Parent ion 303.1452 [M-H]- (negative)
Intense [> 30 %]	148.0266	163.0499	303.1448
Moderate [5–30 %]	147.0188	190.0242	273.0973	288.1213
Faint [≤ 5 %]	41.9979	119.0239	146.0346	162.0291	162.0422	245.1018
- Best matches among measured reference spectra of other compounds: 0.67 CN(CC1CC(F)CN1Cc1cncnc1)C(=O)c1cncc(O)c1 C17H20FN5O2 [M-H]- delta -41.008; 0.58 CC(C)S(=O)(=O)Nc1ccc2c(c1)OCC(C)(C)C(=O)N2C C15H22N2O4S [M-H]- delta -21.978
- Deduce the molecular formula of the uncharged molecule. C15H20N4O3
- Elemental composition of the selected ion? C15H19N4O3-
- What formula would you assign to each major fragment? 288.1213 C14H16N4O3-; 273.0973 C13H13N4O3-; 119.0239 C6H3N2O-
- Predicted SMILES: COc1ccc(OC)c(Nc2nc(=O)c(C(C)(C)C)n[nH]2)c1
- Instrument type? Orbitrap ID-X
- Energy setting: NCE 20/45/60 merged
